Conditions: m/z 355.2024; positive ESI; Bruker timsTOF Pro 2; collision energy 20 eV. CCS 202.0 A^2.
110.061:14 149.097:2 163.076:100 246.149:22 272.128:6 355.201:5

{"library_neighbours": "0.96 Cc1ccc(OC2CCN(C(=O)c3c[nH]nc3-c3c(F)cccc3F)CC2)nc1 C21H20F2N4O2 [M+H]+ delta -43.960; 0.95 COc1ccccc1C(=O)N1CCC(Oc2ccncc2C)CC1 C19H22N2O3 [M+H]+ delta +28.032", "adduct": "[M+H]+", "candidate_formulas": "C21H26N2O3 (+2.2 ppm), C11H24F2N8O3 (+3.3 ppm), C21H26F4 (-5.5 ppm), C16H24F2N6O (-8.0 ppm), C26H26O (-9.2 ppm); 44 CHNOPSFCl formulas within 10 ppm", "formula": "C21H26N2O3", "fragments": "246.149 C15H20NO2+, 163.076 C10H11O2+, 110.061 C6H8NO+", "smiles": "COc1c(C)cc(C(=O)N2CCC(Oc3ccncc3C)CC2)cc1C"}
